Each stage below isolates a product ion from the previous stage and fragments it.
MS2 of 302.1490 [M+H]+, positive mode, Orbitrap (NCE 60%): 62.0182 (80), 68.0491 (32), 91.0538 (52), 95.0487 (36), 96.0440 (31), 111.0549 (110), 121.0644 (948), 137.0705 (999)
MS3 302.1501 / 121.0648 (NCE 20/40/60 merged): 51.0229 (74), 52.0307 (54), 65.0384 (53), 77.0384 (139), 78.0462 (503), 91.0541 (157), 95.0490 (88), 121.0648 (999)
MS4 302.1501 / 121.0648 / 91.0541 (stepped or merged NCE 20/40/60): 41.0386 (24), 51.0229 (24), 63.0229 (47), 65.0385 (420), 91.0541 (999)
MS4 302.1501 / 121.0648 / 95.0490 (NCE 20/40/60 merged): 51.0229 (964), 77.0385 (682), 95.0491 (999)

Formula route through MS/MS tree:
C16H20N3O3+, minus C8H11N3O2 gives C8H9O+, minus CH2O gives C7H7+
C16H20N3O3+, minus C8H11N3O2 gives C8H9O+, minus C2H2 gives C6H7O+
Question: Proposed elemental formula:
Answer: C16H19N3O3
Question: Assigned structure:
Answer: COc1ccc(CNC(=O)C(C)n2nc(C)ccc2=O)cc1
